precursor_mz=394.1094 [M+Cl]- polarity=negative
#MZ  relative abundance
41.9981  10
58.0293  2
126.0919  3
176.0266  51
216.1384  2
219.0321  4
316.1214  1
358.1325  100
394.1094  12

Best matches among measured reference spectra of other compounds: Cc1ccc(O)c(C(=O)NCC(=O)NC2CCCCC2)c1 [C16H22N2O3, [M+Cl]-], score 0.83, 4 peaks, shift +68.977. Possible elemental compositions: C19H22ClN3O2 (-0.2 ppm), C16H25NO6S (-0.7 ppm), C14H23Cl2N7 (+2.2 ppm), C13H23F2NO8 (+2.3 ppm), C12H19ClFN9O (+4.1 ppm); 31 CHNOPSFCl formulas within 5 ppm. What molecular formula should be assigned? C19H22ClN3O2. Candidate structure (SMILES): N(C(C)=O)C1CCC(NC(=O)c2cc(-c3ccc(Cl)cc3)c[nH]2)CC1. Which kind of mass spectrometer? Orbitrap ID-X. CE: merged NCE 15/20/60.
